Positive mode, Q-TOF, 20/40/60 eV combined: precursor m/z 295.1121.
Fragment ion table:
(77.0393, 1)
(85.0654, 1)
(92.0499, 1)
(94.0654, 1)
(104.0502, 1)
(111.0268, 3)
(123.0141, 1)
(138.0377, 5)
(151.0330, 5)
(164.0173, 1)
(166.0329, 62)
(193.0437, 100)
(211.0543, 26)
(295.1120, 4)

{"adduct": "[M+H]+", "neutral_mass": "294.1038", "precursor_ion": "C14H19N2O3S+", "fragments": "211.0543 C9H11N2O2S+, 193.0437 C9H9N2OS+, 151.0330 C7H7N2S+", "formula": "C14H18N2O3S", "rdbe": "7", "groups": "ester, thiophene, pyrimidine", "smiles": "CCCCC(=O)OCc1nc2sc(C)c(C)c2c(=O)[nH]1", "name": "{5,6-dimethyl-4-oxo-3H,4H-thieno[2,3-d]pyrimidin-2-yl}methyl pentanoate"}
